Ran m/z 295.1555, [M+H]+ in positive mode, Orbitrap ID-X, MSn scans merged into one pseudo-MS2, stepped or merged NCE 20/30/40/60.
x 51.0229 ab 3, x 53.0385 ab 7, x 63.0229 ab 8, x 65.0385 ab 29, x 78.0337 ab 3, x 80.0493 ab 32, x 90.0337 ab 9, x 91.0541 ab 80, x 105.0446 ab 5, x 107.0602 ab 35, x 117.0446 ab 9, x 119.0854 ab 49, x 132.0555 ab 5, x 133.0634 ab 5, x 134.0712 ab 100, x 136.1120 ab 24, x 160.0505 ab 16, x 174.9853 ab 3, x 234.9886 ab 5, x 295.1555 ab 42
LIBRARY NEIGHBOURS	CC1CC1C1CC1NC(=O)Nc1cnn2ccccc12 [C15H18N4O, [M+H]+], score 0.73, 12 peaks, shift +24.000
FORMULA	C17H18N4O
PRECURSOR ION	C17H19N4O+
FRAGMENTS	160.0505 C8H6N3O+, 136.1120 C9H14N+, 134.0712 C7H8N3+, 119.0854 C9H11+, 91.0541 C7H7+
DIAGNOSTIC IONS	91.0541 = benzyl/tropylium
RDBE	11
SMILES	CC(CNC(=O)Nc1ccc2[nH]ncc2c1)c1ccccc1
